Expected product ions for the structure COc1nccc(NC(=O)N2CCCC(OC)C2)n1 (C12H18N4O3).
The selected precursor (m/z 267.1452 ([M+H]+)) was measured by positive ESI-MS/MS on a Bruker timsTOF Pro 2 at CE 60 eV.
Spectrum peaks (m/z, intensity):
152.047	49	C6H6N3O2+
110.061	23	C6H8NO+
109.040	100	C5H5N2O+
108.057	99	C5H6N3+
84.081	21	C5H10N+
82.065	59	C5H8N+
82.029	30	C4H4NO+
81.045	32	C4H5N2+
